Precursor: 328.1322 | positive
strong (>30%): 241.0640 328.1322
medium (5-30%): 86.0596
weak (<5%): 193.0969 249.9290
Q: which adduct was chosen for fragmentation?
[M+H]+
MolecularFormula:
C14H21N3O4S
Annotated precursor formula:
C14H22N3O4S+
Which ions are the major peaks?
241.0640 C10H13N2O3S+, 86.0596 C4H8NO+
Top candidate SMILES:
C1COCCN1S(=O)(=O)c1cc2n(c1)CCCN(CC)C2=O
State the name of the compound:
2-ETHYL-8-(MORPHOLINE-4-SULFONYL)-1H,2H,3H,4H,5H-PYRROLO[1,2-A][1,4]DIAZEPIN-1-ONE
Instrument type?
Orbitrap ID-X
CE:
NCE 20%
